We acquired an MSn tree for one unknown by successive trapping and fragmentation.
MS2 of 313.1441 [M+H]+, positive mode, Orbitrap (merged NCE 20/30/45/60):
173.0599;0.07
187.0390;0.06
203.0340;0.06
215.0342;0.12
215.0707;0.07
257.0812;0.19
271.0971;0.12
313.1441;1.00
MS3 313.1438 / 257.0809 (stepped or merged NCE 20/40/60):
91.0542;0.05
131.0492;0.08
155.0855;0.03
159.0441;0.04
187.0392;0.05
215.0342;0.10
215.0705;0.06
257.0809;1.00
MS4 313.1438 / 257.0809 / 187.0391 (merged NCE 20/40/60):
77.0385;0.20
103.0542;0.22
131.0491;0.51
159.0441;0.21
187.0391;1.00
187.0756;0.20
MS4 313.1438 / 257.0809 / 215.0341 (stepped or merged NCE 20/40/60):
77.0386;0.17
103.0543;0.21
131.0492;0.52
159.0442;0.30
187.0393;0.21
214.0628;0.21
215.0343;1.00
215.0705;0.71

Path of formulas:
C19H21O4+, minus C4H8 gives C15H13O4+, minus C4H6O gives C11H7O3+
C19H21O4+, minus C4H8 gives C15H13O4+, minus C3H6 gives C12H7O4+
Formula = C19H20O4
Class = Coumarins and derivatives / Pyranocoumarins
Name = nor-Dentatin
Smiles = C=CC(C)(C)c1c2c(c(O)c3ccc(=O)oc13)C=CC(C)(C)O2
Main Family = Rutaceae
